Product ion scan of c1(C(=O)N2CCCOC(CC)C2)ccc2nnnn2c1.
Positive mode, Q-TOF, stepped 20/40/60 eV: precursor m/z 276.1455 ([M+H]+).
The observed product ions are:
strong (>30%): 84.046 [C4H6NO+] 119.025 121.041 126.092 [C7H12NO+]
medium (5-30%): 107.061 128.108 [C7H14NO+] 190.098 276.145 [C13H18N5O2+]
Ion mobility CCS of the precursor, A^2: 166.8
